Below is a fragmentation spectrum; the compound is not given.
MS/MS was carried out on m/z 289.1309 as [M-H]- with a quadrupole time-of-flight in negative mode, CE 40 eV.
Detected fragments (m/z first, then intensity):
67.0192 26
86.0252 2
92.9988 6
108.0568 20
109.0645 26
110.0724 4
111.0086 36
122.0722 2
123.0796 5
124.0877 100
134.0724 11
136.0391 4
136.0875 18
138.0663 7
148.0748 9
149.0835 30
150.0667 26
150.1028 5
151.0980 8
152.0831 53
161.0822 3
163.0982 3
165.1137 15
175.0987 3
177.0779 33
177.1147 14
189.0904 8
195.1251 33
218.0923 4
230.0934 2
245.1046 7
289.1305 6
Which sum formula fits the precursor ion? C14H17N4O3-
State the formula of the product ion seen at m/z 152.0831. C7H10N3O-
Which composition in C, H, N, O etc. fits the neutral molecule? C14H18N4O3
Structure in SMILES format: CC(C)c1n[nH]c(C2CN(C(=O)c3ccco3)CCO2)n1
